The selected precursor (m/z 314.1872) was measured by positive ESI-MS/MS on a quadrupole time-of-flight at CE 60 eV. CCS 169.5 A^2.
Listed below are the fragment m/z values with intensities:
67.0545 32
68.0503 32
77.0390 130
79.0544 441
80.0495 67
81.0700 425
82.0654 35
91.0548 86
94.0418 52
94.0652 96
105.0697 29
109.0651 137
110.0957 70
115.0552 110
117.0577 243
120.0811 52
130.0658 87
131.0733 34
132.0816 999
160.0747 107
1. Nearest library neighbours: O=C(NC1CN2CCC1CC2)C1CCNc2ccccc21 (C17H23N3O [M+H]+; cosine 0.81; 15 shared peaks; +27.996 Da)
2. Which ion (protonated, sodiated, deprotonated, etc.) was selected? [M+H]+
3. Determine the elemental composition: C18H23N3O2
4. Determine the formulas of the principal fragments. 132.0816 C9H10N+; 117.0577 C8H7N+; 109.0651 C7H9O+; 81.0700 C6H9+; 79.0544 C6H7+
5. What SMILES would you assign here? NC(=O)C1Cc2ccccc2N(C(=O)C2CC23CCNCC3)C1
6. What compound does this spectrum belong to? 1-{6-azaspiro[2.5]octane-1-carbonyl}-1,2,3,4-tetrahydroquinoline-3-carboxamide
